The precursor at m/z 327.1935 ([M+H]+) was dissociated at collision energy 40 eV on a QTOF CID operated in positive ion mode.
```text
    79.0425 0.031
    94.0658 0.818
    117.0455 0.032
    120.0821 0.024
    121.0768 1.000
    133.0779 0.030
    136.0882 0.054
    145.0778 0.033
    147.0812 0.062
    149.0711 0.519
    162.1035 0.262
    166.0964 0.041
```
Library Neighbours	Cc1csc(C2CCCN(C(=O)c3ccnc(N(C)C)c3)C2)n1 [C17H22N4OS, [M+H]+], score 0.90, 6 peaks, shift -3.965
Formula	C17H22N6O
Fragments	162.1035 C9H12N3+, 149.0711 C8H9N2O+, 145.0778 C9H9N2+, 136.0882 C7H10N3+, 121.0768 C7H9N2+, 117.0455 C7H5N2+, 94.0658 C6H8N+, 79.0425 C5H5N+
Name	4-{1-[2-(dimethylamino)pyridine-4-carbonyl]piperidin-3-yl}pyrimidin-2-amine
Smiles	CN(C)c1cc(C(=O)N2CCCC(c3ccnc(N)n3)C2)ccn1
